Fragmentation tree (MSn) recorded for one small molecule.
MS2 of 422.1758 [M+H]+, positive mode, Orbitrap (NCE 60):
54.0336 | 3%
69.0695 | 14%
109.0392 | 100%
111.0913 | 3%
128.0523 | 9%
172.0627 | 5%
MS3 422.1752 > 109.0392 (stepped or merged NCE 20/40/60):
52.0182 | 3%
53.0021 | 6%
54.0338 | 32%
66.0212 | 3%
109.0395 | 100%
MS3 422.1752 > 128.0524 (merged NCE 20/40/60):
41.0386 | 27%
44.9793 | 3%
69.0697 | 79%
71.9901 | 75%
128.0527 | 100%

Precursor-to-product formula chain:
C21H24N7OS+ -(C16H19N5S)-> C5H5N2O+
Q: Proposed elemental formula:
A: C21H23N7OS
Q: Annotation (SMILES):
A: C1CCCN(c2nn3c(NC(=O)c4ccnn4C)c(-c4cccc(C)c4)nc3s2)C1
